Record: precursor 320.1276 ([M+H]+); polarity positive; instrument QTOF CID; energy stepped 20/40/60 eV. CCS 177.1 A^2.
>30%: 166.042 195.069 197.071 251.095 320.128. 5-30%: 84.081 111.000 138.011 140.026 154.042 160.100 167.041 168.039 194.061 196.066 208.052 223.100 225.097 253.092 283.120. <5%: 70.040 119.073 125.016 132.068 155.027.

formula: C15H18ClN5O
precursor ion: C15H19ClN5O+
groups: amide, aniline nitrogen, benzene ring, piperazine, aryl chloride
smiles: n1cnn(C(C)C(=O)N2CCN(c3cccc(Cl)c3)CC2)c1
